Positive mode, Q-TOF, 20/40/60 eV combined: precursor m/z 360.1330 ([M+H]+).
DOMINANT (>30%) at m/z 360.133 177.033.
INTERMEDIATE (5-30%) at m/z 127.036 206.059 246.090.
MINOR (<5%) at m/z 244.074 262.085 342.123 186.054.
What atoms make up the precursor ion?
C16H18F4N3O2+
Q: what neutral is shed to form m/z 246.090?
C4H6N2O2
MolecularFormula:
C16H17F4N3O2
Proposed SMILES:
Cn1cc(OC2CN(Cc3ccc(F)cc3C(F)(F)F)CC2O)cn1
